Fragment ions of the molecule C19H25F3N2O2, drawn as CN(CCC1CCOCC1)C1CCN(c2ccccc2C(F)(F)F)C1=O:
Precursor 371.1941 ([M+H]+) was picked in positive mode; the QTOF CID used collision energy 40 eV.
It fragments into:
big peaks (> 30 %): 113.096 [C7H13O+] / 154.047 / 170.154 [C10H20NO+] / 174.053 [C8H7F3N+] / 271.106 [C13H14F3N2O+] | mid-size peaks (5–30 %): 83.086 [C6H11+] / 95.086 [C7H11+] / 243.111 [C12H14F3N2+]
Collision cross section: 185.3
